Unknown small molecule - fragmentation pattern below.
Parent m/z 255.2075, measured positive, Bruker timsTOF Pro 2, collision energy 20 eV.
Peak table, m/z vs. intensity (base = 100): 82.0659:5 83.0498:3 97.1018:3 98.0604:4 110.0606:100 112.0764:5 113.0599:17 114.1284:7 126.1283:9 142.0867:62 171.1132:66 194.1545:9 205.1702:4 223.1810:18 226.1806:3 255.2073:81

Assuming [M+H]+, subtracting the adduct gives 255.2075 - 1.0073 = 254.2002 Da for the neutral.
Filtering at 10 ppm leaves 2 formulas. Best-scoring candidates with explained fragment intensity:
C14H26N2O2 +3.1 ppm, 96%
C7H23FN8O +9.2 ppm, 5%
Annotation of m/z 126.1283 as C8H16N+ requires C14H26N2O2; C7H23FN8O cannot supply it.
Formula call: C14H26N2O2 | +3.1 ppm | RDBE 3
MS2 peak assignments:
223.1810 C13H23N2O+, loss of methanol (CH4O)
194.1545 C12H20NO+, loss of C2H7NO
171.1132 C8H15N2O2+, loss of C6H12
142.0867 C7H12NO2+, loss of C7H15N
126.1283 C8H16N+, loss of C6H11NO2
113.0599 C6H9O2+, loss of C8H18N2
110.0606 C6H8NO+, loss of C8H19NO
Explained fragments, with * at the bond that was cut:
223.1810 *CC1(C(=O)NC2C(C)(C)C2(C)C)CCNC1
171.1132 *C(*)NC(=O)C1(COC)CCNC1
142.0867 *C(=O)C1(COC)CCNC1
110.0606 *CC1(C(*)=O)CCNC1
This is 3-(methoxymethyl)-N-(2,2,3,3-tetramethylcyclopropyl)pyrrolidine-3-carboxamide (C14H26N2O2): COCC1(C(=O)NC2C(C)(C)C2(C)C)CCNC1
The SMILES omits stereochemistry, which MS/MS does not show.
